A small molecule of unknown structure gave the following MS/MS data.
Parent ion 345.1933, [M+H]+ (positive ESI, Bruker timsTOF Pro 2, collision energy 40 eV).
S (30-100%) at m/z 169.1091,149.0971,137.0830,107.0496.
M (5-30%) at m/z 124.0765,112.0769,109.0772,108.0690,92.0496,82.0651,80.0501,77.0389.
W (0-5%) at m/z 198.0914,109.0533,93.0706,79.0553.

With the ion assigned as [M+H]+, the free molecule has mass 345.1933 - 1.0073 = 344.1860.
How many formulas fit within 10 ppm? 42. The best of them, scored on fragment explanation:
C15H25FN4O4 +0.1 ppm, 100%
C16H29N2O4P -1.4 ppm, 100%
C11H24N10OS +1.4 ppm, 100%
C17H29ClN2O3 -1.9 ppm, 100%
C18H24N4O3 +3.4 ppm, 100%
Candidate C18H24N4O3 preferred (+3.4 ppm, RDBE 9); candidates such as C15H25FN4O4 achieve the same coverage only with more heteroatom kinds.
Explained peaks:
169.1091 C7H13N4O+, loss of C11H12O2
149.0971 C10H13O+, loss of C8H12N4O2
137.0830 C6H9N4+, loss of C12H16O3
107.0496 C7H7O+, loss of C11H18N4O2
80.0501 C5H6N+, loss of C13H19N3O3
The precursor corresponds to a C18H24N4O3 species with structure COC1CN(C(=O)Cc2cccc(OC(C)C)c2)CC1c1c[nH]nn1.
Stereo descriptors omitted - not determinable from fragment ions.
